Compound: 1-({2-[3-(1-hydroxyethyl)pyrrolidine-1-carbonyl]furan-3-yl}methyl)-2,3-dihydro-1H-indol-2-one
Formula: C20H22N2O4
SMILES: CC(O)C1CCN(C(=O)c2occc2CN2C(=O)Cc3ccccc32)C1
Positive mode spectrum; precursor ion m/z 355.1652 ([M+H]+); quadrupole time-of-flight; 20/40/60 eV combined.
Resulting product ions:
High (above 30% of base peak) | 355.1660; 222.1133; 109.0294
Mid (5-30%) | 212.0716; 240.0667; 142.0872; 98.0977; 178.0870
Low (below 5%) | 337.1561; 184.0767
